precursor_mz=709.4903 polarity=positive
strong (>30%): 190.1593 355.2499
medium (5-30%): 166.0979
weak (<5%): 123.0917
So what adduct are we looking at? [2M+H]+. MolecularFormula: C21H30N4O. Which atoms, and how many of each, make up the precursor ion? C42H61N8O2+. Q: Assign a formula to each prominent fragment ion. 355.2499 C21H31N4O+, 190.1593 C13H20N+, 166.0979 C8H12N3O+. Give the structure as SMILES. Cc1cc(CC(C)NC(=O)N2CCc3ccc(C(C)(C)C)cc3C2)n[nH]1. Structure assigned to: 7-tert-butyl-N-[1-(5-methyl-1H-pyrazol-3-yl)propan-2-yl]-1,2,3,4-tetrahydroisoquinoline-2-carboxamide. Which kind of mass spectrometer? Bruker timsTOF Pro 2. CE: stepped 20/40/60 eV. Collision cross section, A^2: 276.3.
